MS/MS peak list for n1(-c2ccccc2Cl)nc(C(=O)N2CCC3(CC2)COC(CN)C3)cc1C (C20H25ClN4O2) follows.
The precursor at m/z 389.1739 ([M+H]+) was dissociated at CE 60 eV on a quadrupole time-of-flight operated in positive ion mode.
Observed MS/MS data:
mz,intensity,formula
219.0326,100,C11H8ClN2O+
155.0611,32,C10H7N2+
156.0689,26,C10H8N2+
150.0112,5,
184.0632,5,
152.0265,4,
176.0146,4,
129.0574,3,C9H7N+
164.0264,3,
237.0421,2,
CCS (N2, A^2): 156.8
